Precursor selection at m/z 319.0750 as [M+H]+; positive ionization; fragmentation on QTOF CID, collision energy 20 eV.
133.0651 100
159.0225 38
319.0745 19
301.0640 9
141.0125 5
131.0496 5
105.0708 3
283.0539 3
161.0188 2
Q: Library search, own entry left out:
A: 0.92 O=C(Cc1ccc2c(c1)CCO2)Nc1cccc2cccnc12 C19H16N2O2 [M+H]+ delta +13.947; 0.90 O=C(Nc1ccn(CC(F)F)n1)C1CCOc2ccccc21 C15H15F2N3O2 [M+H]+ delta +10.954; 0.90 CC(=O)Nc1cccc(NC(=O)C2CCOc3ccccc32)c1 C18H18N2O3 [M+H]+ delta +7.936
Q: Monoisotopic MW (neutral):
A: 318.0674
Q: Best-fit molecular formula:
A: C15H14N2O4S
Q: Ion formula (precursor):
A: C15H15N2O4S+
Q: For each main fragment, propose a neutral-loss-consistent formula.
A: 301.0640 C15H13N2O3S+, 159.0225 C5H7N2O2S+, 141.0125 C5H5N2OS+, 133.0651 C9H9O+, 131.0496 C9H7O+
Q: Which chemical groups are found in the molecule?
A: carboxylic acid, amide, benzene ring, thiazole
Q: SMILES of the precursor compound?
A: O=C(O)c1csc(CNC(=O)C2CCOc3ccccc32)n1
